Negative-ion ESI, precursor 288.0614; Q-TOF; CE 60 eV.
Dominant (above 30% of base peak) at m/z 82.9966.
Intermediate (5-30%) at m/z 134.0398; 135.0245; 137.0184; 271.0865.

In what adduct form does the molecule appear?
[M-H]-
Assigned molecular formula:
C14H12FN3OS
Structure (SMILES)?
Fc1ccc(Cc2nnc(NCc3ccsc3)o2)cc1
